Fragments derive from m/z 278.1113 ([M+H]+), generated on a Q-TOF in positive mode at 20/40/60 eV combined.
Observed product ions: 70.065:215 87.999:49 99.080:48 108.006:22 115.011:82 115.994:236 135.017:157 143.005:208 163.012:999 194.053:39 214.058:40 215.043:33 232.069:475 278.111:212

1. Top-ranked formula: C11H14F3N3O2
2. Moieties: amide; imidazole; trifluoromethyl
3. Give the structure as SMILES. CCOC1CC(NC(=O)c2nc[nH]c2C(F)(F)F)C1
4. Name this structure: N-[(1s,3s)-3-ethoxycyclobutyl]-5-(trifluoromethyl)-1H-imidazole-4-carboxamide
